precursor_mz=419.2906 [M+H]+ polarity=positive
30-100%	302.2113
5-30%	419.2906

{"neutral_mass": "418.2832", "formula": "C24H38N2O4", "class": "Organic acids and derivatives > Carboxylic acids and derivatives", "groups": "ester; methoxy; primary amine; tertiary amine; benzene ring; piperidine", "name": "Valbenazine", "smiles": "COc1cc2c(cc1OC)C1CC(OC(=O)C(N)C(C)C)C(CC(C)C)CN1CC2", "instrument": "Orbitrap ID-X", "collision_energy": "20% (normalized)"}
